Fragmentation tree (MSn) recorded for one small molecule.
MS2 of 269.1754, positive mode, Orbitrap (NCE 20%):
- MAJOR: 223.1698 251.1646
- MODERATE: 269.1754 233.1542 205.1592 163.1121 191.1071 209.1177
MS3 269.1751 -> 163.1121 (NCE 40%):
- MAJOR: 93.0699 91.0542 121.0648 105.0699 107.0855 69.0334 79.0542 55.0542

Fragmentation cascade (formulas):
C15H25O4+ -(C4H10O3)-> C11H15O+
Precursor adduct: [M+H]+
What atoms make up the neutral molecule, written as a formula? C15H24O4
Annotated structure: CC(C)C(=O)C1(C(C)CC(=O)O)CCC(C)C(=O)C1
What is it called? Acoric acid
